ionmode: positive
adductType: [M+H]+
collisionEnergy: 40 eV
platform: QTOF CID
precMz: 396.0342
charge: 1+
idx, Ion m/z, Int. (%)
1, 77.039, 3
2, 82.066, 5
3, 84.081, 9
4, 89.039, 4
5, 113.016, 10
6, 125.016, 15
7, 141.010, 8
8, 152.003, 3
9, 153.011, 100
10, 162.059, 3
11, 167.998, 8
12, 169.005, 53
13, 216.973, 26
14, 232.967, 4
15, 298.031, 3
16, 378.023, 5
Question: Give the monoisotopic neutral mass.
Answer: 395.0264
Question: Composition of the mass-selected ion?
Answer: C14H19ClNO6S2+
Question: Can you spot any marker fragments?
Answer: 125.016 = chlorobenzyl
Question: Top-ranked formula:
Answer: C14H18ClNO6S2
Question: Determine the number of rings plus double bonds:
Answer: 6
Question: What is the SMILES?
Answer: Cc1c(Cl)cc(S(=O)(=O)N2CCC(CS(C)(=O)=O)C2)cc1C(=O)O
